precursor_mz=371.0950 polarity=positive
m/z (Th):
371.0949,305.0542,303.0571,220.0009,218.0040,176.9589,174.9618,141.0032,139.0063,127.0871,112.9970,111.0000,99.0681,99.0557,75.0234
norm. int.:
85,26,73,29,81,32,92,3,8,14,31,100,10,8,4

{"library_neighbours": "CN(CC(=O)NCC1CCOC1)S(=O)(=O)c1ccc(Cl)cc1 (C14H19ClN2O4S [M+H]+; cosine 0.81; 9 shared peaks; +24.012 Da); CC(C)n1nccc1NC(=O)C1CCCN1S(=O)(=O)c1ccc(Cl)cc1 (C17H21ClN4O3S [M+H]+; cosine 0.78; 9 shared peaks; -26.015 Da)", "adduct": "[M+H]+", "neutral_mass": "370.0866", "formula": "C15H19ClN4O3S", "fragments": "303.0571 C12H16ClN2O3S+, 218.0040 C8H9ClNO2S+, 174.9618 C6H4ClO2S+, 127.0871 C6H11N2O+, 111.0000 C6H4Cl+, 99.0557 C4H7N2O+, 75.0234 C6H3+", "smiles": "CN(CC(=O)NCCCn1ccnc1)S(=O)(=O)c1ccc(Cl)cc1", "instrument": "Bruker timsTOF Pro 2", "collision_energy": "stepped 20/40/60 eV", "ccs": "180.2"}
